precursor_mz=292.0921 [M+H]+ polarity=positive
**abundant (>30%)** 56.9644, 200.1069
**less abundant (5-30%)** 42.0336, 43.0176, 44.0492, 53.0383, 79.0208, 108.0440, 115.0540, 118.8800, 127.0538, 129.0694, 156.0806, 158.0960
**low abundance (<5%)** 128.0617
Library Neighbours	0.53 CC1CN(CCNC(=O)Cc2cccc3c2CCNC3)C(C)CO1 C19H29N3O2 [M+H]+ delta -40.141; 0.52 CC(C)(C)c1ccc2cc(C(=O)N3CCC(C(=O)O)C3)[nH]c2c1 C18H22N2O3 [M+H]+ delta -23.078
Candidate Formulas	C11H15F2N3O2S (-1.7 ppm), C13H13N3O5 (-2.4 ppm), C13H19ClFNOS (-4.0 ppm), C12H16F2NO3P (+4.2 ppm); 15 CHNOPSFCl formulas within 5 ppm
Formula	C13H13N3O5
Fragments	200.1069 C13H14NO+, 108.0440 C6H6NO+, 44.0492 C2H6N+
Rdbe	9
Smiles	CC(=O)N1CC2CC(C1)c1cc([N+](=O)[O-])c([N+](=O)[O-])cc12
Instrument	Orbitrap ID-X
Collision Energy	60% (normalized)
